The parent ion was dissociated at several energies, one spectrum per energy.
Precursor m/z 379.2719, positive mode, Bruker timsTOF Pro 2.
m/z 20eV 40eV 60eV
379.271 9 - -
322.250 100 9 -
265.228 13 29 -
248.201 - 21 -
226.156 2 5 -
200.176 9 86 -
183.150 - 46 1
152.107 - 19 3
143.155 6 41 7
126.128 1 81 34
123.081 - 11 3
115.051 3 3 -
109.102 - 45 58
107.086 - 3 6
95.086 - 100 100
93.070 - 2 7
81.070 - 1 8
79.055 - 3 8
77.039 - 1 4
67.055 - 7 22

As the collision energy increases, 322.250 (C18H32N3O2+) gives way to 95.086 (C7H11+) as the dominant ion.
What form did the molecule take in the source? [M+H]+
Which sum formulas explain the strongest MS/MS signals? 322.250 C18H32N3O2+, 265.228 C16H29N2O+, 248.201 C16H26NO+, 200.176 C10H22N3O+, 183.150 C10H19N2O+, 152.107 C9H14NO+, 143.155 C8H19N2+, 126.128 C8H16N+
So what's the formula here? C20H34N4O3
Resolved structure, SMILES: C1C2CCC(C(=O)NCC3CCC(CNC(=O)CNC(=O)NC)CC3)CC12
